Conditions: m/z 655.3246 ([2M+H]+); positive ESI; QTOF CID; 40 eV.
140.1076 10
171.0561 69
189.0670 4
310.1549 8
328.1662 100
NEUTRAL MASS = 327.1583
FORMULA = C18H21N3O3
SMILES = c1ccc(-n2cccn2)cc1C(=O)N1CCCCC1CCC(=O)O
NAME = 3-{1-[3-(1H-pyrazol-1-yl)benzoyl]piperidin-2-yl}propanoic acid
